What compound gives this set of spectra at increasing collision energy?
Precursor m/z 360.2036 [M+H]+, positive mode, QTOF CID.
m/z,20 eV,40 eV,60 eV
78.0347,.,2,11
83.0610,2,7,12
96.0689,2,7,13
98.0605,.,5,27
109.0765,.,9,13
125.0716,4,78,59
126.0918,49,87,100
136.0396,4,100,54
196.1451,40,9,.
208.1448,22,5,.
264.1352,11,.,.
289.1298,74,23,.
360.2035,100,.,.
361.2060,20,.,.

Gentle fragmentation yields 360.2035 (C18H26N5O3+) as the main ion, while stronger fragmentation makes 126.0918 (C7H12NO+) the main ion.
Question: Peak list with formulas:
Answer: 289.1298 C14H17N4O3+, 264.1352 C13H18N3O3+, 208.1448 C11H18N3O+, 196.1451 C10H18N3O+, 136.0396 C7H6NO2+, 126.0918 C7H12NO+, 125.0716 C6H9N2O+, 109.0765 C6H9N2+
Question: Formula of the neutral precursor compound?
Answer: C18H25N5O3
Question: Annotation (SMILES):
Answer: CCN1CCOC(CNC(=O)c2cccnc2OC)C1c1cncn1C
